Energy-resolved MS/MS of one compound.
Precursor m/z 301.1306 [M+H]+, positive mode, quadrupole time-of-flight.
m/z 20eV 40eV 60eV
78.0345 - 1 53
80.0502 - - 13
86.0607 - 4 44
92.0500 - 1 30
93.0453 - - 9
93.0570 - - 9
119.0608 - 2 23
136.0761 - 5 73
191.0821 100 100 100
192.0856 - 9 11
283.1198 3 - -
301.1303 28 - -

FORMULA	C15H16N4O3
SMILES	O=C(Nc1ncccc1O)c1ccc(N2CCOCC2)nc1
